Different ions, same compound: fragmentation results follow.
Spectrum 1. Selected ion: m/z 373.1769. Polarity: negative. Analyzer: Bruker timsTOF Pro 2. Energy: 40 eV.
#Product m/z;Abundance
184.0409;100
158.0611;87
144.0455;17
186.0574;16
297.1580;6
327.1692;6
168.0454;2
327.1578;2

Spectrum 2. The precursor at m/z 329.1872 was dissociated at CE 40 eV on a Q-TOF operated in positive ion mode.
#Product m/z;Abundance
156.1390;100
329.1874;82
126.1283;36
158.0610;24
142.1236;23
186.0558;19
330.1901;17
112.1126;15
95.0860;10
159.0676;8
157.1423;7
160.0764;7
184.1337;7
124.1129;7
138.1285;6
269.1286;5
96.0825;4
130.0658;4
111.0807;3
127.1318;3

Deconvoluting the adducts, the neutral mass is 328.1787 from 373.1769 as [M+HCOO]-; 328.1799 from 329.1872 as [M+H]+.
FORMULA	C19H24N2O3
FRAGMENTS	from the [M+H]+ precursor, 186.0558 C11H8NO2+, 158.0610 C10H8NO+, 156.1390 C9H18NO+, 142.1236 C8H16NO+, 126.1283 C8H16N+
SMILES	CCCC1(CO)CCN(C(=O)Cn2ccc(=O)c3ccccc32)C1
